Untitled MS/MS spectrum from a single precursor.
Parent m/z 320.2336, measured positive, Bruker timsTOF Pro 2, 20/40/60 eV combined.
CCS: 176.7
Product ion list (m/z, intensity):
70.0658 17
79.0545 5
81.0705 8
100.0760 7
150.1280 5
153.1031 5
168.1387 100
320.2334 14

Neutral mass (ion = [M+H]+): 320.2336 - 1.0073 = 319.2263 Da.
10 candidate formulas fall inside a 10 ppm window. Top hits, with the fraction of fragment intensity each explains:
C18H29N3O2 +1.1 ppm, 100%
C15H30FN3O3 -2.5 ppm, 90%
C16H34NO3P -4.1 ppm, 90%
C11H26FN9O +5.9 ppm, 100%
Tie-break: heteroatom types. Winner C18H29N3O2 (+1.1 ppm, RDBE 6); runner-up C11H26FN9O needs more element kinds.
Main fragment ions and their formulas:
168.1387 C10H18NO+, loss of C8H12N2O
153.1031 C8H13N2O+, loss of C10H17NO
150.1280 C10H16N+, loss of C8H14N2O2
100.0760 C5H10NO+, loss of C13H20N2O
81.0705 C6H9+, loss of C12H21N3O2
79.0545 C6H7+, loss of C12H23N3O2
70.0658 C4H8N+, loss of C14H22N2O2; pyrrolinium (proline/pyrrolidine immonium)
Candidate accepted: CN(C)Cc1cc(OC2CCN(C3CCCCC3O)C2)ccn1, C18H29N3O2.
